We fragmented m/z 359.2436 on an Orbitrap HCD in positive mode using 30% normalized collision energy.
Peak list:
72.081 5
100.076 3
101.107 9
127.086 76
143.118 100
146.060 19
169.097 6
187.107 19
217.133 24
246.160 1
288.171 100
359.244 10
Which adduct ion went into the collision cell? [M+H]+
Possible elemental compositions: C17H34ClF3N2 (+0.2 ppm), C15H31ClN8 (+0.8 ppm), C20H30N4O2 (-1.5 ppm), C15H30F4N4O (+2.1 ppm); 13 CHNOPSFCl formulas within 5 ppm
What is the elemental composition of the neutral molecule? C20H30N4O2
State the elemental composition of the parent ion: C20H31N4O2+
Which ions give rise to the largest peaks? 288.171 C16H22N3O2+; 217.133 C13H17N2O+; 169.097 C8H13N2O2+; 146.060 C9H8NO+; 143.118 C7H15N2O+; 127.086 C6H11N2O+; 101.107 C5H13N2+; 72.081 C4H10N+
Which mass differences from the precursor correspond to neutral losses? C4H9N (pyrrolidine) to 288.171
What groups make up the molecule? amide, tertiary amine, urea, benzene ring, pyrrolidine
Write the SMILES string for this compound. C1CCN(C(C)=O)CCN1C(=O)NCC(c1ccccc1)N1CCCC1
